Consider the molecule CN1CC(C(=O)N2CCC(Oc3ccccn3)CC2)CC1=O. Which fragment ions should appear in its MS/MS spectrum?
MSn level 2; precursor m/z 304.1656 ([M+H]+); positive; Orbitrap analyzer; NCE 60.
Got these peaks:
44.049(24)
56.049(10)
58.065(13)
84.080(100)
96.044(54)
98.060(24)
166.086(8)
209.128(11)
